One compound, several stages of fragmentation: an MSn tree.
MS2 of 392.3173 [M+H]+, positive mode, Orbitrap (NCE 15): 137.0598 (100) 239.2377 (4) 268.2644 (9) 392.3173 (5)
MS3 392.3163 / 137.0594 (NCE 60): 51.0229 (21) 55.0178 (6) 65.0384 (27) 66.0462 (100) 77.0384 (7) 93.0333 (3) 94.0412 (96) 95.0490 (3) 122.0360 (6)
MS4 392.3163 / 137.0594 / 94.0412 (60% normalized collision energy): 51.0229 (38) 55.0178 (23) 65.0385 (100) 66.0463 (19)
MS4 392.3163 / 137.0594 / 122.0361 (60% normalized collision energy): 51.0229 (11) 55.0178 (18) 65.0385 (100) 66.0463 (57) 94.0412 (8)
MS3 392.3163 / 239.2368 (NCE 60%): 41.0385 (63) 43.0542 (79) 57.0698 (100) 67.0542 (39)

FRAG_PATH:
C24H42NO3+, minus C16H33NO gives C8H9O2+, minus C2H3O gives C6H6O+
C24H42NO3+, minus C16H33NO gives C8H9O2+, minus CH3 gives C7H6O2+
C24H42NO3+, minus C8H11NO2 gives C16H31O+
Q: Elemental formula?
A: C24H41NO3
Q: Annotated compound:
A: Palvanil
Q: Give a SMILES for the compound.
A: c1(O)ccc(CNC(=O)CCCCCCCCCCCCCCC)cc1OC
